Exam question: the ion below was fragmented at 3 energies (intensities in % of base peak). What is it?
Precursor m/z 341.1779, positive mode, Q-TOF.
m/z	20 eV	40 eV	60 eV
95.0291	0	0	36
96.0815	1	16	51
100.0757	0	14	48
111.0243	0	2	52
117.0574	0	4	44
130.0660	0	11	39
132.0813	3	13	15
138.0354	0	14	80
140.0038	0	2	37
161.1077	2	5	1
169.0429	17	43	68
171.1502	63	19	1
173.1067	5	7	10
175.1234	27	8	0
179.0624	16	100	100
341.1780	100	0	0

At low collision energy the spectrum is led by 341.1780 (C19H22FN4O+); at high energy, 179.0624 (C9H8FN2O+) takes over.
Which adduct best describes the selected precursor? [M+H]+. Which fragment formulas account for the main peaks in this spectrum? 179.0624 C9H8FN2O+, 175.1234 C11H15N2+, 173.1067 C11H13N2+, 138.0354 C7H5FNO+, 132.0813 C9H10N+, 96.0815 C6H10N+. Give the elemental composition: C19H21FN4O. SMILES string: CN(CC1CCN(C)C1c1cccnc1)c1nc2cc(F)ccc2o1.
